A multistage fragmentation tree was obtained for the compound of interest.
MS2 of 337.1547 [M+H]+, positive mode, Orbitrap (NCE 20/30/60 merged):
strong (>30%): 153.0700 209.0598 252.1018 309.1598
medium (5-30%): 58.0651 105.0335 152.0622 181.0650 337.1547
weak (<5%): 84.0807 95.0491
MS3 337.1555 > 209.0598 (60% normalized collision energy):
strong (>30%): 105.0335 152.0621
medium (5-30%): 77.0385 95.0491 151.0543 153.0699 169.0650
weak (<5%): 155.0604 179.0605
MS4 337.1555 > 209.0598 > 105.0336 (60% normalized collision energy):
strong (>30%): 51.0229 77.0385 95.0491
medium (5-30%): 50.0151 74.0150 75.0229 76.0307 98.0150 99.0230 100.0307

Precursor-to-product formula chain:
C20H21N2O3+ -(C6H12N2O)-> C14H9O2+ -(C7H4O)-> C7H5O+
FORMULA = C20H20N2O3
SMILES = CC1(C)C(=O)NCCN1C(=O)c1ccc(C(=O)c2ccccc2)cc1
